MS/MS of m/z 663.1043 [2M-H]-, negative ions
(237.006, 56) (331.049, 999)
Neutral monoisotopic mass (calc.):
332.0555
So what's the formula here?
C12H11F3N4O2S
Instrument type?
Bruker timsTOF Pro 2
Collision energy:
20 eV
CCS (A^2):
242.2
